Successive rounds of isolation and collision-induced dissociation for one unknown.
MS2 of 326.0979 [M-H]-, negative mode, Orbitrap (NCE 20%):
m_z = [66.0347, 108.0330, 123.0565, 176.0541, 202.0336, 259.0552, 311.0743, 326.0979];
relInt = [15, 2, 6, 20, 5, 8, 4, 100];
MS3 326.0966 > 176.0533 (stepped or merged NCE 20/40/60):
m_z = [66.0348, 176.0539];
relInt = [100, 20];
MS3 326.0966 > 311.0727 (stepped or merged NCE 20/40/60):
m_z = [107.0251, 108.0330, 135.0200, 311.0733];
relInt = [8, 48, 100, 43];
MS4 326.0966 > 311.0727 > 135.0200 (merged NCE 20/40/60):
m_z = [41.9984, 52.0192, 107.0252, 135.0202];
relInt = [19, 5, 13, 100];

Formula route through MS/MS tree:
C17H16N3O2S- -(C7H6N2O2)-> C10H10NS-
C17H16N3O2S- -(CH3)-> C16H13N3O2S- -(C10H10NS)-> C6H3N2O2-
Formula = C17H17N3O2S
Smiles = COc1ccc(NC(=O)CC(c2ccsc2)n2cccc2)cn1
